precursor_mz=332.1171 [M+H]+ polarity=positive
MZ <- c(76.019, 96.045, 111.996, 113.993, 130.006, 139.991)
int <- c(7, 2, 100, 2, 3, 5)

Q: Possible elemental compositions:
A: C8H20ClFN7O2P (+2.9 ppm), C17H18ClN3O2 (+3.2 ppm), C11H20ClF2N3O4 (-3.7 ppm), C9H23Cl2N7S (-4.4 ppm); 57 CHNOPSFCl formulas within 10 ppm
Q: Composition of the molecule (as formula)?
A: C17H18ClN3O2
Q: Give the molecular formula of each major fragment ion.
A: 139.991 C6H3ClNO+; 111.996 C5H3ClN+; 76.019 C5H2N+
Q: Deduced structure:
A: c1cccnc1OCC1CCN(C(=O)c2ccc(Cl)cn2)CC1
Q: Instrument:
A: Bruker timsTOF Pro 2
Q: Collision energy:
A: 60 eV
Q: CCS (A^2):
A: 173.3
